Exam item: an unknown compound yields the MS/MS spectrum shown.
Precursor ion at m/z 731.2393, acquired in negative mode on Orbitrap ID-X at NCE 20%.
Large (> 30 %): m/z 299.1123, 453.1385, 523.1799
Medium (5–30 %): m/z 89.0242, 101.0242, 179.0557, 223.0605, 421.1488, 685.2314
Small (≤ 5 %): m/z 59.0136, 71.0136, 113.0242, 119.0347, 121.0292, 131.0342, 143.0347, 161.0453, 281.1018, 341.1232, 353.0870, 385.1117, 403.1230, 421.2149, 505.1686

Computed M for [M+HCOO]-: 731.2393 - 44.9982 = 686.2411
Mass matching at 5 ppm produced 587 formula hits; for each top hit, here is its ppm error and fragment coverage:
C35H46Cl2F2O5S 0.0 ppm, 100%
C36H44ClO9P -0.1 ppm, 100%
C25H43N4O16P -0.1 ppm, 100%
C31H42O17 -1.6 ppm, 100%
Coverage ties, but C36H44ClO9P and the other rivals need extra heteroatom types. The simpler C31H42O17 is right (-1.6 ppm; RDBE 11).
MS2 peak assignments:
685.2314 C31H41O17-, loss of formic acid from the adduct (CH2O2)
523.1799 C25H31O12-, loss of C7H12O7
453.1385 C21H25O11-, loss of C11H18O8
421.1488 C21H25O9-, loss of C11H18O10
299.1123 C14H19O7-, loss of C18H24O12
223.0605 C11H11O5-, loss of C21H32O14
179.0557 C6H11O6-, loss of C26H32O13
Explained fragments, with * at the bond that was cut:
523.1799 *OC1OC=C(C(=O)OC)C(CC(=O)OCC2OC(OCCc3ccc(O)cc3)C(O)C(O)C2O)C1=CC
453.1385 *OC=C(C(=O)OC)C(*)CC(=O)OCC1OC(OCCc2ccc(O)cc2)C(O)C(O)C1O
299.1123 *OCC1OC(OCCc2ccc(O)cc2)C(O)C(O)C1O
179.0557 *OC1OC(CO)C(O)C(O)C1O
The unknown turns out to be Nuezhenide; its formula is C31H42O17 and its SMILES is CC=C1C(OC2OC(CO)C(O)C(O)C2O)OC=C(C(=O)OC)C1CC(=O)OCC1OC(OCCc2ccc(O)cc2)C(O)C(O)C1O.
Into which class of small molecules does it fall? Lipids and lipid-like molecules / Saccharolipids
